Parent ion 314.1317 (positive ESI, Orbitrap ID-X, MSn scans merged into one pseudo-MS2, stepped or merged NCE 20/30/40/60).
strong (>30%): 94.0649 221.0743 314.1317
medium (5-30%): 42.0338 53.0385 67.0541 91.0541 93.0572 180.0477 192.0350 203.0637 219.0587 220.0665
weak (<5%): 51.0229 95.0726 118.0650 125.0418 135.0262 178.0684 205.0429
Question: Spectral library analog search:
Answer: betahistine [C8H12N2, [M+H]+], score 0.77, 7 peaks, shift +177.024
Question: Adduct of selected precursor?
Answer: [M+H]+
Question: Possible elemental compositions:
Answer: C9H23N5O3S2 (+0.6 ppm), C17H19N3OS (-1.5 ppm), C11H18F3N3O4 (-1.7 ppm); 15 CHNOPSFCl formulas within 5 ppm
Question: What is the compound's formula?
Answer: C17H19N3OS
Question: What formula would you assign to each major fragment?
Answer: 221.0743 C11H13N2OS+, 220.0665 C11H12N2OS+, 94.0649 C6H8N+
Question: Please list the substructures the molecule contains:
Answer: thiophene; pyrimidine
Question: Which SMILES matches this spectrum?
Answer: Cc1ccc(C)n1-n1c(C)nc2sc3c(c2c1=O)CCCC3
